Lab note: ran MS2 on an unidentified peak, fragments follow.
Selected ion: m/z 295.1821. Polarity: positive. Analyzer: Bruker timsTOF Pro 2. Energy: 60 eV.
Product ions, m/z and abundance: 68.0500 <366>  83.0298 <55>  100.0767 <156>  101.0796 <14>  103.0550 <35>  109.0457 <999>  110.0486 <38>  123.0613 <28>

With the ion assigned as [M+H]+, the free molecule has mass 295.1821 - 1.0073 = 294.1748.
Formula: C16H23FN2O2, +1.6 ppm, RDBE 6 (one of 14 candidates at 10 ppm).
Which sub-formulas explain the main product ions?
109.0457 C7H6F+, loss of C9H18N2O2; fluorobenzyl
100.0767 C5H10NO+, loss of C11H14FNO
68.0500 C4H6N+, loss of C12H18FNO2
Interpreted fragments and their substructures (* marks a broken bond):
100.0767 *C1CC(OC)CN1
68.0500 *C1CNC(*)C1
The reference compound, COC1CNC(C(=O)NCC(C)(C)c2ccccc2F)C1, has the formula C16H23FN2O2.
Stereochemistry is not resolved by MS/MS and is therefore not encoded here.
